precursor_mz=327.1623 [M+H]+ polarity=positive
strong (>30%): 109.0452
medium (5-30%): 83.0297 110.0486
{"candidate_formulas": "C18H19FN4O (+2.3 ppm), C17H24ClFN2O (-3.4 ppm), C17H23FO5 (+6.4 ppm); 40 CHNOPSFCl formulas within 10 ppm", "formula": "C18H19FN4O", "precursor_ion": "C18H20FN4O+", "diagnostic_ions": "109.0452 = fluorobenzyl", "smiles": "CC1CN(Cc2ccc(F)cc2)CCN1C(=O)c1cc(C#N)c[nH]1", "instrument": "Bruker timsTOF Pro 2", "collision_energy": "60 eV", "ccs": "187.3"}
